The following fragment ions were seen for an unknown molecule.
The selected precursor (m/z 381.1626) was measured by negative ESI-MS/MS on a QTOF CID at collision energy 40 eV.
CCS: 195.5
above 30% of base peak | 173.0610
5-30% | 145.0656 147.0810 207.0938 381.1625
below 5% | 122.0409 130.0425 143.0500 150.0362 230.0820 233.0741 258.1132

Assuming [M-H]-, subtracting the adduct gives 381.1626 + 1.0073 = 382.1699 Da for the neutral.
A 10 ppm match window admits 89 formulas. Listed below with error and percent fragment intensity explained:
C15H23FN8OS -0.2 ppm, 100%
C19H24F2N2O4 -1.4 ppm, 100%
C22H23FN2O3 +1.6 ppm, 100%
Fragments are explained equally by C22H23FN2O3 and C19H24F2N2O4; identified formula C22H23FN2O3 (+1.6 ppm, RDBE 12).
Peak-by-peak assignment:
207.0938 C11H12FN2O-, loss of C11H10O2
173.0610 C11H9O2-, loss of C11H13FN2O
147.0810 C10H11O-, loss of C12H11FN2O2
145.0656 C10H9O-, loss of C12H13FN2O2
143.0500 C10H7O-, loss of C12H15FN2O2
122.0409 C7H5FN-, loss of C15H17NO3
These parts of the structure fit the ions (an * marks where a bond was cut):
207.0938 *N1CCN(Cc2cccc(F)c2)C(=O)C1
173.0610 *C(=O)C1CCCc2c(O)cccc21
147.0810 *C1CCCc2c(O)cccc21
145.0656 *C1CCCc2c(O)cccc21
Compound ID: 1-[(3-fluorophenyl)methyl]-4-(5-hydroxy-1,2,3,4-tetrahydronaphthalene-1-carbonyl)piperazin-2-one; molecular formula C22H23FN2O3; SMILES O=C1CN(C(=O)C2CCCc3c(O)cccc32)CCN1Cc1cccc(F)c1
